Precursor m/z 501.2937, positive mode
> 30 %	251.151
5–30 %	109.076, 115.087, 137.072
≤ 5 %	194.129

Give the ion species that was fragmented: [2M+H]+. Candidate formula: C12H18N4O2. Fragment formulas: 251.151 C12H19N4O2+; 194.129 C10H16N3O+; 137.072 C7H9N2O+; 115.087 C5H11N2O+; 109.076 C6H9N2+. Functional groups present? amide, lactam, piperazine, pyrazole. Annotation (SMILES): Cc1n[nH]c(C)c1CC(=O)N1CCN(C)C(=O)C1. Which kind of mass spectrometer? Bruker timsTOF Pro 2. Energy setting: 40 eV. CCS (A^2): 208.6.
